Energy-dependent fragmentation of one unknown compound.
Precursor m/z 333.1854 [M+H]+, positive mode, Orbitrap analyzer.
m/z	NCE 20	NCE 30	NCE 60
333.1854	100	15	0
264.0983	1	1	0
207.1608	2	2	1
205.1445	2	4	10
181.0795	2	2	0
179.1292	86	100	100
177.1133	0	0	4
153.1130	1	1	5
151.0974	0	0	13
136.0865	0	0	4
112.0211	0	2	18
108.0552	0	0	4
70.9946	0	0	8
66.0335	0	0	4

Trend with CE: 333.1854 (C16H25N6S+) dominant early, 179.1292 (C9H15N4+) dominant late.
FORMULA	C16H24N6S
SMILES	CCNc1cc(C)nc(N2CCN(Cc3csc(C)n3)CC2)n1
